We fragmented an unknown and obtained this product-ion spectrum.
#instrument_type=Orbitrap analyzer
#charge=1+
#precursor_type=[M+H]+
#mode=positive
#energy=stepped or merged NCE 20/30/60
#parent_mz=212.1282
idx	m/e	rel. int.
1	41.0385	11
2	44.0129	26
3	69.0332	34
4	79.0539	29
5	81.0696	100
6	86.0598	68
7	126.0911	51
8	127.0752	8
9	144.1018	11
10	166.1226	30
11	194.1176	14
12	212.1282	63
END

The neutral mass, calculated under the [M+H]+ assumption, is 212.1282 - 1.0073 = 211.1209 Da.
Considering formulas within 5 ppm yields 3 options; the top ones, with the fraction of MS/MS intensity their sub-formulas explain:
C11H17NO3 +0.4 ppm, 100%
C9H19F2NS +1.4 ppm, 3%
C6H18ClN5O +4.4 ppm, 0%
C11H17NO3 explains m/z 86.0598 as C4H8NO+, a fragment for which C9H19F2NS has no subformula.
C11H17NO3 explains the most fragment signal, so it is taken as the formula (+0.4 ppm, 4 rings plus double bonds).
Formulas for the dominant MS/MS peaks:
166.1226 C10H16NO+, loss of formic acid (or H2O + CO) (CH2O2)
126.0911 C7H12NO+, loss of C4H6O2
86.0598 C4H8NO+, loss of C7H10O2
81.0696 C6H9+, loss of C5H9NO3
79.0539 C6H7+, loss of C5H11NO3
69.0332 C4H5O+, loss of C7H13NO2
44.0129 CH2NO+, loss of C10H16O2
Matched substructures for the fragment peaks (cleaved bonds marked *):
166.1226 *C1CCC(NC(=O)C2CC2)CC1
86.0598 *NC(=O)C1CC1
81.0696 *C1CCC(*)CC1
79.0539 *C1CCC(*)CC1
Conclusion: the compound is O=C(O)C1CCC(NC(=O)C2CC2)CC1, formula C11H17NO3.
Remember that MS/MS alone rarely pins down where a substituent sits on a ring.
